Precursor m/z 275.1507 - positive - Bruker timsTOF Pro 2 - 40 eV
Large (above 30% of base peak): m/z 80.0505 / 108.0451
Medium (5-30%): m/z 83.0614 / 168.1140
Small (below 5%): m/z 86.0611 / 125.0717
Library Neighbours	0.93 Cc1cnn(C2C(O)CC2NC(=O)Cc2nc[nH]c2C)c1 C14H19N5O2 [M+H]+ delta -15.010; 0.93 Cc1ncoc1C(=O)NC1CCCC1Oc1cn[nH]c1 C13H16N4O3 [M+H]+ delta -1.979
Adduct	[M+H]+
Candidate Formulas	C14H18N4O2 (+1.6 ppm), C9H21F3N4S (-1.7 ppm), C14H26OS2 (+3.3 ppm), C13H22O6 (+6.5 ppm); 12 CHNOPSFCl formulas within 10 ppm
Formula	C14H18N4O2
Fragments	108.0451 C6H6NO+; 83.0614 C4H7N2+; 80.0505 C5H6N+
Smiles	Cc1cnn(C2C(O)CC2NC(=O)Cc2ccc[nH]2)c1
